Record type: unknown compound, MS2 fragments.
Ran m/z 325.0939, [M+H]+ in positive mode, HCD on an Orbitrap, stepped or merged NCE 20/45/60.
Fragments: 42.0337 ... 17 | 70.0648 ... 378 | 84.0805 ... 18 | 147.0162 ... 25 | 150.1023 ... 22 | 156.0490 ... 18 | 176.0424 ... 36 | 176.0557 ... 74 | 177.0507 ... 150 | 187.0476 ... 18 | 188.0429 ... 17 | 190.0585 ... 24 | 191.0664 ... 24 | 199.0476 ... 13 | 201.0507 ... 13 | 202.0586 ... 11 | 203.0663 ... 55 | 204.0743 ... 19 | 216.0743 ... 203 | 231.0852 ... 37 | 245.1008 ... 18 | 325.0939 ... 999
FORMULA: C11H15F3N4O2S
GROUPS: sulfonamide, pyrrolidine, pyrimidine, trifluoromethyl
SMILES: CN(C1CCN(c2cc(C(F)(F)F)ncn2)C1)S(C)(=O)=O
NAME: N-methyl-N-{1-[6-(trifluoromethyl)pyrimidin-4-yl]pyrrolidin-3-yl}methanesulfonamide
